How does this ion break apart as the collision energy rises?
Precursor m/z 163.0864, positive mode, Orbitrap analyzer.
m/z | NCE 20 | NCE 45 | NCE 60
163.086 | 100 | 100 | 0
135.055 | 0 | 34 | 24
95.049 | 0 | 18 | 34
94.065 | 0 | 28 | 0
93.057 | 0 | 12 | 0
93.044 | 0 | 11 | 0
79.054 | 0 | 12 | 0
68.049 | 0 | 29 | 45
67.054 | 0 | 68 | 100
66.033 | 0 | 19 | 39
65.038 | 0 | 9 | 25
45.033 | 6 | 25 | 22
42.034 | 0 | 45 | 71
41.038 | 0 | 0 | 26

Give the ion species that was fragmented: [M+H-H2O]+. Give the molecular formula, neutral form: C9H12N2O2. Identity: 1-METHYL-4,5,6,7-TETRAHYDRO-1H-INDAZOLE-3-CARBOXYLIC ACID. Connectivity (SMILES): Cn1nc(C(=O)O)c2c1CCCC2.
